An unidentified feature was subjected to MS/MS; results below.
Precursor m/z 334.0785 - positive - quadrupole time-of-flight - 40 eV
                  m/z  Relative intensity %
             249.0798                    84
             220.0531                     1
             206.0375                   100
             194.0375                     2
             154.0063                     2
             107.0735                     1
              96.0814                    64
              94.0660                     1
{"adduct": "[M+H]+", "formula": "C16H16ClN3OS", "smiles": "Clc1ccc2oc(C3CCN(Cc4nccs4)CC3)nc2c1", "name": "5-chloro-2-{1-[(1,3-thiazol-2-yl)methyl]piperidin-4-yl}-1,3-benzoxazole"}
